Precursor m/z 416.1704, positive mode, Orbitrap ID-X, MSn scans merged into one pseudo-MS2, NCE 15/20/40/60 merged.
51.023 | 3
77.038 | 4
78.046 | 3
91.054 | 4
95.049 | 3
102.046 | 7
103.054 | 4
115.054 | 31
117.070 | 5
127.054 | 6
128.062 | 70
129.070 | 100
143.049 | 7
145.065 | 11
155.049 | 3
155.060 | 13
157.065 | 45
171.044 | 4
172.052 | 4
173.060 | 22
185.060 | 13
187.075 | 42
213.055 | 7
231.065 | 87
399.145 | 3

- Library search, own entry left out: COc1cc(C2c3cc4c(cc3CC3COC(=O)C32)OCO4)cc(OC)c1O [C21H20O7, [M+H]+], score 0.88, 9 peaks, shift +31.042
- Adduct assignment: [M+NH4]+
- Candidate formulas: C18H27ClN4S2 (0.0 ppm), C22H22O7 (+0.1 ppm), C11H24F2N2O11 (+4.4 ppm); 77 CHNOPSFCl formulas within 5 ppm
- Which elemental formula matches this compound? C22H22O7
- Assigned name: Deoxypodophyllotoxin
- Structure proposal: c12cc3c(cc1C(c1cc(OC)c(OC)c(OC)c1)C1C(=O)OCC1C2)OCO3
